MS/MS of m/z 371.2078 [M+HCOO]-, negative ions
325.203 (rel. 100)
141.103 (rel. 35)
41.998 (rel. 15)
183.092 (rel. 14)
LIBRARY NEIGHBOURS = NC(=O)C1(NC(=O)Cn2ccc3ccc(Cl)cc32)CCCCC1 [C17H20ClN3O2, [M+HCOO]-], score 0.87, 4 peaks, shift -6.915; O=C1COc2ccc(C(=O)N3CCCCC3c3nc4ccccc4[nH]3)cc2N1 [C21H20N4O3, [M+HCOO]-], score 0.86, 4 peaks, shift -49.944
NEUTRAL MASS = 326.2107
FORMULA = C19H26N4O
PRECURSOR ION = C20H27N4O3-
SMILES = CCC(NC(=O)CCC1CCNC1)c1ncc(-c2ccccc2)[nH]1
INSTRUMENT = Orbitrap ID-X
COLLISION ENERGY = stepped or merged NCE 15/20/60
